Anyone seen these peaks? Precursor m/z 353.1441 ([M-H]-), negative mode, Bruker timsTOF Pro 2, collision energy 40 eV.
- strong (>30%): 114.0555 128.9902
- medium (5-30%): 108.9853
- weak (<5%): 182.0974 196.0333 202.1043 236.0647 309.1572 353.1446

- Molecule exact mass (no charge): 354.1510
- Possible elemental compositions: C18H24ClFN2O2 (+1.0 ppm), C21H23ClN2O (+4.2 ppm), C13H24F2N4O3S (-6.6 ppm); 64 CHNOPSFCl formulas within 10 ppm
- Molecular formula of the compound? C18H24ClFN2O2
- Unsaturation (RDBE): 7
- What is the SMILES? CC(C)N1CCC(NC(C(=O)O)C2CC2)C1c1ccc(Cl)c(F)c1
